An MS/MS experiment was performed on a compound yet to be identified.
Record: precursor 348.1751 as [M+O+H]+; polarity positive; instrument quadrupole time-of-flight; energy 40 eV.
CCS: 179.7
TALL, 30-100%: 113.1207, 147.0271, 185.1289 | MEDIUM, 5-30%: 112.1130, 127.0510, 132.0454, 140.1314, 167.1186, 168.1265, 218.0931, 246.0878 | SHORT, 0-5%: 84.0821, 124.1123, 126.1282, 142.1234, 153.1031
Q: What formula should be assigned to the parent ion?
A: C18H26N3O2S+
Q: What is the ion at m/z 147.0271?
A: C9H7S+
Q: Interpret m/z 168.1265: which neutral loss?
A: C9H10NOS
Q: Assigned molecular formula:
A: C18H25N3OS
Q: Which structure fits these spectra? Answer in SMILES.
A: CN1CCCCC(CNC(=O)NCc2cc3ccccc3s2)C1
